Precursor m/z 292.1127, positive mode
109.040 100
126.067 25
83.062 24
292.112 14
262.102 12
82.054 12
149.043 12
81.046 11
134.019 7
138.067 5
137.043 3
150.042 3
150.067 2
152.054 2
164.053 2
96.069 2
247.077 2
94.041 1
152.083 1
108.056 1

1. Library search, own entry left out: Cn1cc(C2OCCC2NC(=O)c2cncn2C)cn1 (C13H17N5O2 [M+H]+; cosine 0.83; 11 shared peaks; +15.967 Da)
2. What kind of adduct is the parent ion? [M+H]+
3. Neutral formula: C14H17N3O2S
4. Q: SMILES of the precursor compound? Cn1cncc1C(=O)NCC1(C)OCCc2sccc21
5. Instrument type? Bruker timsTOF Pro 2
6. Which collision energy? 40 eV
